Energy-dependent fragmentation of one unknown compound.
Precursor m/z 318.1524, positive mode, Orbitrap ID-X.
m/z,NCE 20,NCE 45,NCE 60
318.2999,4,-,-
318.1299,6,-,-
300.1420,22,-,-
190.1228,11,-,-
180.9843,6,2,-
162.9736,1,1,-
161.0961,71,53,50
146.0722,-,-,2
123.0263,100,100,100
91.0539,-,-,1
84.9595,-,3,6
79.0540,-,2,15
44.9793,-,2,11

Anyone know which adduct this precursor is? [M+H]+
Formula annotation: C18H23NO2S
Structure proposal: CC(C)(C)c1ccc(C(=O)NCCC(O)c2cccs2)cc1
